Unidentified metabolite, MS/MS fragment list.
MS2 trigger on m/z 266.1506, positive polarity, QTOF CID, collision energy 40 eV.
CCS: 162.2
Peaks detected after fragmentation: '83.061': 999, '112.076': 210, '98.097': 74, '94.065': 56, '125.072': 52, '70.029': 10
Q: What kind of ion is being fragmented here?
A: [M+H]+
Q: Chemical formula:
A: C13H19N3O3
Q: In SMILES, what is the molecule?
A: CCCN1C(=O)CCC(C(=O)O)C1c1cncn1C
